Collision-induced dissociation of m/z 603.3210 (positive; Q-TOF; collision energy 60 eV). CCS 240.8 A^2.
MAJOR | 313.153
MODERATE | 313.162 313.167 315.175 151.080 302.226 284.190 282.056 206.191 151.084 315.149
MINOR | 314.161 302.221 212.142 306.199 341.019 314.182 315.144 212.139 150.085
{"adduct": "[2M+Na]+", "neutral_mass": "290.1664", "formula": "C13H26N2O3S", "smiles": "CC(C)C(C)(C)CS(=O)(=O)N1CCC(C(N)=O)CC1"}
